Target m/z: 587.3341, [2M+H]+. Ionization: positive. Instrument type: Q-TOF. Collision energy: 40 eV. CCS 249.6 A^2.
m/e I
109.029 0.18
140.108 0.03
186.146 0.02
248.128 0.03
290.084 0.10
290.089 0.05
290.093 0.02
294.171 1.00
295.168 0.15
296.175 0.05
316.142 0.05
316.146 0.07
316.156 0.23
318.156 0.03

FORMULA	C16H23NO4
SMILES	CCOC1CC(O)C12CCN(C(=O)c1ccoc1C)CC2
